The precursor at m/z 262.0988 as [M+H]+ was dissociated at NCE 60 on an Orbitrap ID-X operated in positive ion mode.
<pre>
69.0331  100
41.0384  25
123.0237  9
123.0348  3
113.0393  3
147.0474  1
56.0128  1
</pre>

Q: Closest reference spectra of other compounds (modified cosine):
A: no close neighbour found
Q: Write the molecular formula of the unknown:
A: C13H12FN3O2
Q: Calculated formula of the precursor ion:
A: C13H13FN3O2+
Q: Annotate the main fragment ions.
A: 69.0331 C4H5O+, 41.0384 C3H5+
Q: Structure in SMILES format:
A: O=C(NCc1noc(-c2ccc(F)cc2)n1)C1CC1
Q: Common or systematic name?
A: N-{[5-(4-fluorophenyl)-1,2,4-oxadiazol-3-yl]methyl}cyclopropanecarboxamide
